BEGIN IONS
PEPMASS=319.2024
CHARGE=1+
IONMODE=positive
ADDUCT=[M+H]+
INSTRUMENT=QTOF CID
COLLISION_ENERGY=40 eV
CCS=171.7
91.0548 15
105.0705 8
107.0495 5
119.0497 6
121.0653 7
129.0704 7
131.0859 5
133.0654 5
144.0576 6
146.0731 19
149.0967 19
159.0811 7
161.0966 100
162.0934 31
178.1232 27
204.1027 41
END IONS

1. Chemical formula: C18H26N2O3
2. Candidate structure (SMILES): COCC(NC(=O)N1CCc2cccc(OC)c2CC1)C1CC1
